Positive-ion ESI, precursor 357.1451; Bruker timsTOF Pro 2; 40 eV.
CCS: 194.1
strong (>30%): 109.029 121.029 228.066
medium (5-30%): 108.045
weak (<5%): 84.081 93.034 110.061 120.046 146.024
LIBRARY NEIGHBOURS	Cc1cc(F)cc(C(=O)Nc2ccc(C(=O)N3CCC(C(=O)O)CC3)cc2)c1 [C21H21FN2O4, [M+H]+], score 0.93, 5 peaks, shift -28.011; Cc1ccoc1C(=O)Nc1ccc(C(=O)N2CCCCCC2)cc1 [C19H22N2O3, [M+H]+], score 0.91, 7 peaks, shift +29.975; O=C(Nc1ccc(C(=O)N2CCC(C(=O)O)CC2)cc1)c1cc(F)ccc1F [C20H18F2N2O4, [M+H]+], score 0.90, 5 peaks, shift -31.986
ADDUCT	[M+H]+
FORMULA	C19H20N2O5
SMILES	Cc1ccc(C(=O)Nc2ccc(C(=O)N3CCC(C(=O)O)CC3)cc2)o1
